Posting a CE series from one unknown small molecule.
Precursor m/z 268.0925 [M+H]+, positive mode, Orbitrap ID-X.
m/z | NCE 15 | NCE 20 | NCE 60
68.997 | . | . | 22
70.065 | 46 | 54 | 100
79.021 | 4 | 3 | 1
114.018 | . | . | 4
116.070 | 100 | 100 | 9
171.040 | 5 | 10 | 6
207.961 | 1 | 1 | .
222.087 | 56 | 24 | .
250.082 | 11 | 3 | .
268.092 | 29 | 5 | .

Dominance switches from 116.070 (C5H10NO2+) to 70.065 (C4H8N+) across the collision energy range.
{"fragments": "250.082 C11H12N3O4+; 222.087 C10H12N3O3+; 116.070 C5H10NO2+; 70.065 C4H8N+; 68.997 C3HO2+", "formula": "C11H13N3O5", "smiles": "Cn1c(=O)[nH]cc(C(=O)N2CCCC2C(=O)O)c1=O"}
